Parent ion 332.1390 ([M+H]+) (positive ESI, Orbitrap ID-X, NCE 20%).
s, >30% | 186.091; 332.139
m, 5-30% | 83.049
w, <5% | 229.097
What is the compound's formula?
C20H17N3O2
Annotated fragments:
229.097 C13H13N2O2+, 186.091 C12H12NO+
Structural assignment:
Cc1oc(-c2ccccc2)nc1CCNC(=O)c1cccc(C#N)c1
